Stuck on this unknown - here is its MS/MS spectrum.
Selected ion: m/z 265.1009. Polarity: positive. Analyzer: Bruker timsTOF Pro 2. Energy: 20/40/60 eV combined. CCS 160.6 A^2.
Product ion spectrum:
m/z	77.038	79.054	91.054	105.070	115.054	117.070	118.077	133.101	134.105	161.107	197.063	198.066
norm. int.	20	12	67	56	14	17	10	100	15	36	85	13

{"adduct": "[M+H]+", "neutral_mass": "264.0932", "precursor_ion": "C13H17N2O2S+", "fragments": "197.063 C10H13O2S+, 133.101 C10H13+, 118.077 C9H10+, 117.070 C9H9+, 115.054 C9H7+, 79.054 C6H7+, 77.038 C6H5+", "diagnostic_ions": "77.038 = phenyl", "formula": "C13H16N2O2S", "rdbe": "7", "smiles": "CC(C)(C)c1ccc(S(=O)(=O)n2cccn2)cc1"}
